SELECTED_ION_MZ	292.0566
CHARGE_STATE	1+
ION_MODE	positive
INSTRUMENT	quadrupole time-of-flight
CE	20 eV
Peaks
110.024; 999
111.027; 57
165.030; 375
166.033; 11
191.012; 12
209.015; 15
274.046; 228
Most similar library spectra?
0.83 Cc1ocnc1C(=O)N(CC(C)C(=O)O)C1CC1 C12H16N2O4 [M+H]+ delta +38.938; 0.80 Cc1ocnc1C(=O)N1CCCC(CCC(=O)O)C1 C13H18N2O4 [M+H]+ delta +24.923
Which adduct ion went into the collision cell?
[M+H]+
Formulas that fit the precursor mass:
C12H9N3O6 (+0.6 ppm), C10H9ClF3N5 (-1.8 ppm), C14H14NO2PS (+3.6 ppm), C6H10F4N5O2P (-5.2 ppm), C7H18ClN3O3S2 (+5.2 ppm); 52 CHNOPSFCl formulas within 10 ppm
Give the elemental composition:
C12H9N3O6
Inferred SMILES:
c1c(C(=O)Nc2cc(C(=O)O)cc([N+](=O)[O-])c2)noc1C
